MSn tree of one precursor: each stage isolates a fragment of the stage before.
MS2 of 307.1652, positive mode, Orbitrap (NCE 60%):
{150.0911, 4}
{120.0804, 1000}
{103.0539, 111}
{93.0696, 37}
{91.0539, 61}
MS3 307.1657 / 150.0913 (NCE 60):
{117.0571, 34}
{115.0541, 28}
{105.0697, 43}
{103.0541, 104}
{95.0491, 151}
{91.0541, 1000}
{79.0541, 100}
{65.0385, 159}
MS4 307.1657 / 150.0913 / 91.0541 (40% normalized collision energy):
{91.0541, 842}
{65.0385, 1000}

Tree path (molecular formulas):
C16H23N2O4+, minus C7H11NO3 gives C9H12NO+, minus C2H5NO gives C7H7+
1. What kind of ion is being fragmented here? [M+H]+
2. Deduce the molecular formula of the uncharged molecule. C16H22N2O4
3. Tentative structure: NC(=O)C(O)C(Cc1ccccc1)NC(=O)OC1CCCC1
